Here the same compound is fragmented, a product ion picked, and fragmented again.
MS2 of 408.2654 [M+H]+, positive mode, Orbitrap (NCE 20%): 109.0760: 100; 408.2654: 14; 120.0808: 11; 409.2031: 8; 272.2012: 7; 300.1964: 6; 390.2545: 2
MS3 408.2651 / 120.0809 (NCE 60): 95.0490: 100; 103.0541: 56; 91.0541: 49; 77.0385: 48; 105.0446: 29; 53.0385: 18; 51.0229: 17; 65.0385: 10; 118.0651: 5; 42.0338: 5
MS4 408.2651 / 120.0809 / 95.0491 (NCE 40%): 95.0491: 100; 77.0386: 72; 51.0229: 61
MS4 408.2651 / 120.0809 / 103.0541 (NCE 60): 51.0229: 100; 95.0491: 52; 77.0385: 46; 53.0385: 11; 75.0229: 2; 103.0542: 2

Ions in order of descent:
C25H34N3O2+, minus C17H24N2O2 gives C8H10N+, minus H3N gives C8H7+
- Based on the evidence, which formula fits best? C25H33N3O2
- Structure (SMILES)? CC(C)C1CCC(C(=O)NC(Cc2ccccc2)C(=O)NCc2ccccn2)CC1
